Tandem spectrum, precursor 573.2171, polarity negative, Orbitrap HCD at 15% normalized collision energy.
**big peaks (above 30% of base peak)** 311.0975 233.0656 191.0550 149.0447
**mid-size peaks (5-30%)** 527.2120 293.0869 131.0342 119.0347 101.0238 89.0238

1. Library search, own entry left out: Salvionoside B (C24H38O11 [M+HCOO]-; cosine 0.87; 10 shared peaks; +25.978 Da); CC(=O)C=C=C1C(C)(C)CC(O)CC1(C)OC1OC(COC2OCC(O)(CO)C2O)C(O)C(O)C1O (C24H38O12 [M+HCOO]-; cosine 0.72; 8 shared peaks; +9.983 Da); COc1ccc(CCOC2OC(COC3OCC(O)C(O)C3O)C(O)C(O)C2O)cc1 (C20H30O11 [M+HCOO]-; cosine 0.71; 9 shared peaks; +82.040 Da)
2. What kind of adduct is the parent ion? [M+HCOO]-
3. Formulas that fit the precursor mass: C19H38Cl2F4N6S (-0.5 ppm), C25H36O12 (-3.4 ppm), C19H38Cl2N8O3S (+4.6 ppm); 190 CHNOPSFCl formulas within 5 ppm
4. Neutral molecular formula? C25H36O12
5. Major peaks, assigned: 233.0656 C9H13O7-; 191.0550 C7H11O6-; 149.0447 C5H9O5-
6. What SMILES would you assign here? OCC=CC#CC#CC=CCCC(CCO)OC1OC(CO)C(O)C(O)C1OC1OCC(O)C(O)C1O
7. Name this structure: Coreoside b
